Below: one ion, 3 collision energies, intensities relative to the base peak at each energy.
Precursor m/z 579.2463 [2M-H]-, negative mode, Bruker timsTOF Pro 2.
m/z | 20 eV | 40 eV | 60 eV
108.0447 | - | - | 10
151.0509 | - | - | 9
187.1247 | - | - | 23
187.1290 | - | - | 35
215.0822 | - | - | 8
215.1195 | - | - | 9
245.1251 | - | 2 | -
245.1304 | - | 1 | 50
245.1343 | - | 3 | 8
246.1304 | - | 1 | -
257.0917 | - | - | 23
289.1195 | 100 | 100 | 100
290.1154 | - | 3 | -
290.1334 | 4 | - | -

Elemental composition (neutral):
C15H18N2O4
Translate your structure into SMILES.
COc1ccnc(C(=O)N2CCC3(CC2)CC3C(=O)O)c1
